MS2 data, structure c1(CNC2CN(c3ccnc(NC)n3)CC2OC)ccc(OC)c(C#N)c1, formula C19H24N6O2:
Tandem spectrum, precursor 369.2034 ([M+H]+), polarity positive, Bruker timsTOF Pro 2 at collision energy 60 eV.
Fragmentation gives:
77.0398/11
81.0457/22
91.0545/100
108.0561/35
109.0640/37
117.0578/10
118.0657/9
119.0493/43
120.0561/32
125.0826/9
137.0828/53
146.0607/97
148.0749/28
149.0829/37
175.0983/34
177.1140/37
